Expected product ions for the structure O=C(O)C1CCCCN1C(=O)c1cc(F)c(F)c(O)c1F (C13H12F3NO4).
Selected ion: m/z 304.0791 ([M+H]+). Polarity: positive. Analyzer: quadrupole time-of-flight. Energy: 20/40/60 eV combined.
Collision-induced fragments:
# Mass|Height [%]|annotation
304.079|4|C13H13F3NO4+
258.074|60|C12H11F3NO2+
175.001|100|C7H2F3O2+
147.006|19|C6H2F3O+
119.011|43|C5H2F3+
84.081|21|C5H10N+
75.004|2|
68.995|4|
Ion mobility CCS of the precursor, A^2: 160.5
